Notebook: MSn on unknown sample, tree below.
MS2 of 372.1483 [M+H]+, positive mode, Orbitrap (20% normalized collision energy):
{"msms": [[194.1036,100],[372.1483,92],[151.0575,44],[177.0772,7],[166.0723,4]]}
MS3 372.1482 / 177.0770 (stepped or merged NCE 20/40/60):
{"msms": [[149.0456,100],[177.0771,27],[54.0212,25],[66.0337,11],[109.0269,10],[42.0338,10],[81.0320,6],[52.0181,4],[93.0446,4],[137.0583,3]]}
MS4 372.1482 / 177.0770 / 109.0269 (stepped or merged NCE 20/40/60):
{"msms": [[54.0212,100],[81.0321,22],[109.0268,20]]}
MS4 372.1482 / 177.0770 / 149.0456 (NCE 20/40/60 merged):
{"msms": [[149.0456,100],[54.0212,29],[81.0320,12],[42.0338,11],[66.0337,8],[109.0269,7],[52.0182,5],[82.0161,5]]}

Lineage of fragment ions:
C18H22N5O2S+, minus C10H13NOS gives C8H9N4O+, minus C2H4 gives C6H5N4O+
{"formula": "C18H21N5O2S", "smiles": "CCOc1nccn2c(CNC(=O)C3(c4cccs4)CCCC3)nnc12"}
